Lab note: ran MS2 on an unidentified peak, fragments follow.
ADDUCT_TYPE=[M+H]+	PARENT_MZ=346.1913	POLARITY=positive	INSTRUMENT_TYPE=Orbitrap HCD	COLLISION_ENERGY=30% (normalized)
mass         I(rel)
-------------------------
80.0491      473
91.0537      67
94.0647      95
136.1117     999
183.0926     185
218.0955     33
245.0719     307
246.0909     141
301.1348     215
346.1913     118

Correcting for [M+H]+, the parent compound comes out at 346.1913 - 1.0073 = 345.1840 Da.
Only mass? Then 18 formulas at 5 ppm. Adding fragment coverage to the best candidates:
C12H21F2N9O +0.9 ppm, 79%
C14H27N5O3S +1.6 ppm, 79%
C19H24FN3O2 -3.6 ppm, 93%
best_formula=C19H24FN3O2 ppm_error=-3.6 rdbe=9
Subformula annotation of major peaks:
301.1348 C17H18FN2O2+, loss of dimethylamine or ethylamine (C2H7N)
245.0719 C13H10FN2O2+, loss of C6H15N
183.0926 C9H12FN2O+, loss of C10H13NO
136.1117 C9H14N+, loss of C10H11FN2O2
94.0647 C6H8N+, loss of C13H17FN2O2
80.0491 C5H6N+, loss of C14H19FN2O2
Likely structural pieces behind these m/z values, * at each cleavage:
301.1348 *C(=O)c1cc(NC(=O)C(CC(C)C)n2cccc2)ccc1F
245.0719 *C(=O)c1cc(NC(=O)C(*)n2cccc2)ccc1F
183.0926 *Nc1ccc(F)c(C(=O)N(C)C)c1
136.1117 *C(CC(C)C)n1cccc1
On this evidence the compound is 2-fluoro-N,N-dimethyl-5-{[4-methyl-2-(1H-pyrrol-1-yl)pentanoyl]amino}benzamide (C19H24FN3O2), SMILES CC(C)CC(C(=O)Nc1ccc(F)c(C(=O)N(C)C)c1)n1cccc1.
Mirror-image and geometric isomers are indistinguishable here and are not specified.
